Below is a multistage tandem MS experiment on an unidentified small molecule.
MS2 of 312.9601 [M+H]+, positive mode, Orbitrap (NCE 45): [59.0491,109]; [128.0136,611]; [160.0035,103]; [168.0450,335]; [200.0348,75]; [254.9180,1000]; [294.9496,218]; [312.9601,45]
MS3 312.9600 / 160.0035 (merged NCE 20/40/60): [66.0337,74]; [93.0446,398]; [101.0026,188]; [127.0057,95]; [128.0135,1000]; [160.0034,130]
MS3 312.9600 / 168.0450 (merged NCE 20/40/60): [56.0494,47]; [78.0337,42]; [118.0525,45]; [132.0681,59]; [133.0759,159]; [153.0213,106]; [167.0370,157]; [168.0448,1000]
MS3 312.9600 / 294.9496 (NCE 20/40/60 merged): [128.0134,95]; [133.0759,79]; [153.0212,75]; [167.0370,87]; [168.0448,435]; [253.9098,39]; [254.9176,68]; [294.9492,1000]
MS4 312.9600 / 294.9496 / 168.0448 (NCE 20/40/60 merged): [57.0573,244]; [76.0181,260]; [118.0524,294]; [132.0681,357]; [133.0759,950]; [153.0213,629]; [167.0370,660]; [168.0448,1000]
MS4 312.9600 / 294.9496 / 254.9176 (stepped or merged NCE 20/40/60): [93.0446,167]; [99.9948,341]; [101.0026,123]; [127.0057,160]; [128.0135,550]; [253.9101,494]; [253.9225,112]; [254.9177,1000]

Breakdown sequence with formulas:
C8H11ClIN2O+, minus H2IO gives C8H9ClN2+
C8H11ClIN2O+, minus H2O gives C8H9ClIN2+, minus I gives C8H9ClN2+
C8H11ClIN2O+, minus H2O gives C8H9ClIN2+, minus C3H4 gives C5H5ClIN2+
formula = C8H10ClIN2O
smiles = CC(CO)Nc1cc(I)c(Cl)cn1
